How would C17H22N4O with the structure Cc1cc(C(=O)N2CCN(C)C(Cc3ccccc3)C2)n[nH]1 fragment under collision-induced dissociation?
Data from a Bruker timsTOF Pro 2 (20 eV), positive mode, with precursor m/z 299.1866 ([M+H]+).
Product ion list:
299.187	100	C17H23N4O+
166.098	77	C8H12N3O+
256.145	11	C15H18N3O+
152.082	7	C7H10N3O+
268.145	6	C16H18N3O+
207.124	4	C10H15N4O+
242.129	3	C14H16N3O+
109.040	3	C5H5N2O+
Collision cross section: 173.8
